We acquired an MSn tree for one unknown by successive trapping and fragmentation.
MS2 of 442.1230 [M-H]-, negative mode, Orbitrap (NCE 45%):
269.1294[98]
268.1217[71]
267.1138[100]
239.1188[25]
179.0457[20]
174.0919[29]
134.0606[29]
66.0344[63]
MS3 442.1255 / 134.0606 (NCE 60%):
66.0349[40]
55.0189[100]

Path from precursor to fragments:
C22H21FN3O4S-, minus C14H13FN2O3S gives C8H8NO-
{"formula": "C22H22FN3O4S", "smiles": "C1CC1N(Cc1ccc(OC)cc1)C(=O)c1cc(S(=O)(=O)Nc2ccccc2F)c[nH]1"}
